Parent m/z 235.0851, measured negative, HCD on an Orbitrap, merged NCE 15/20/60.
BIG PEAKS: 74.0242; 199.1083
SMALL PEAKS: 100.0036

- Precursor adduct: [M+Cl]-
- Possible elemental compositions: C9H16N2O3 (-2.0 ppm)
- Formula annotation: C9H16N2O3
- Major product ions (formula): 199.1083 C9H15N2O3-; 74.0242 C2H4NO2-
- Which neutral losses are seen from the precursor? ClH (hydrogen chloride) to 199.1083
- What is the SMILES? O=C(O)CNC(=O)NC1CCCCC1
- What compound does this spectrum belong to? N-[(CYCLOHEXYLAMINO)CARBONYL]GLYCINE
